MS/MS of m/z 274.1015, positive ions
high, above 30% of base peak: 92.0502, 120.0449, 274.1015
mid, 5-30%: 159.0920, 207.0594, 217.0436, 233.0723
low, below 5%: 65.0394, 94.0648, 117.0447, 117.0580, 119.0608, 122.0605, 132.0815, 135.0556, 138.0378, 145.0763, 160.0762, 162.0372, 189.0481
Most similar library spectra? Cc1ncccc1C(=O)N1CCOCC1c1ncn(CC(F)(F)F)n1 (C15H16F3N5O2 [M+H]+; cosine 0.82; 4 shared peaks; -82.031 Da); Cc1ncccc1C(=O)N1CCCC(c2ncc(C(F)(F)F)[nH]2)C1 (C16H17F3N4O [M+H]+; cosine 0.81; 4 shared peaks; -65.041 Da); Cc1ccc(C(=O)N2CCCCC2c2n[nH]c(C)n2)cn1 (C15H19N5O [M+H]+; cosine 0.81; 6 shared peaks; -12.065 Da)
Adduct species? [M+H]+
Formula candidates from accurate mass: C9H18F2NO4P (+0.3 ppm), C14H15N3OS (+2.3 ppm), C6H11F4N7O (-6.9 ppm); 28 CHNOPSFCl formulas within 10 ppm
Assigned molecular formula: C14H15N3OS
Any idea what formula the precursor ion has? C14H16N3OS+
Main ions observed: 159.0920 C10H11N2+, 120.0449 C7H6NO+, 92.0502 C6H6N+
Substructures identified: amide, pyridine, thiazole
Tentative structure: Cc1ccc(C(=O)N(c2nc(C)cs2)C2CC2)cn1
Which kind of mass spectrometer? Bruker timsTOF Pro 2
Which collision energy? stepped 20/40/60 eV
Collision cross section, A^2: 161.8
